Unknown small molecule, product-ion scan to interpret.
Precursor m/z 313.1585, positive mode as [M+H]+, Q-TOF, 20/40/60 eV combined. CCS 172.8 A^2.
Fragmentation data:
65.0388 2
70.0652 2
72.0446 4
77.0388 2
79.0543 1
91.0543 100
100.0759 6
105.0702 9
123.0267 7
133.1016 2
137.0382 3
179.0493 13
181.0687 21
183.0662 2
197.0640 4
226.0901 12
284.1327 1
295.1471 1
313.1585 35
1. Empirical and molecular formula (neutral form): C15H24N2O3S
2. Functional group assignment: amide, sulfonamide, benzene ring
3. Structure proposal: CN(C)C(=O)CCNS(=O)(=O)c1ccccc1C(C)(C)C
